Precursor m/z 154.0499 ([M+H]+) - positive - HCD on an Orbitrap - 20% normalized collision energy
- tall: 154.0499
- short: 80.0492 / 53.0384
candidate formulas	C7H7NO3 (+0.2 ppm), C5H9F2NS (+1.6 ppm)
formula	C7H7NO3
groups	carboxylic acid
smiles	O=C(O)c1coc(C2CC2)n1
